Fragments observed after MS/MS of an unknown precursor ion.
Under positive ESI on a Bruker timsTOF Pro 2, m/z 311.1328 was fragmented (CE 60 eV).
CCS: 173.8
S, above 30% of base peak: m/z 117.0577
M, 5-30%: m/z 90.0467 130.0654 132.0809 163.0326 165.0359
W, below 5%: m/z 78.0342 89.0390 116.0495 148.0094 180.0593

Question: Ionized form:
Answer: [M+H]+
Question: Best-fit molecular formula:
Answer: C17H18N4S
Question: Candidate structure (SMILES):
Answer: c1c(CC)sc2ncnc(NCC3(c4ccccn4)CC3)c12
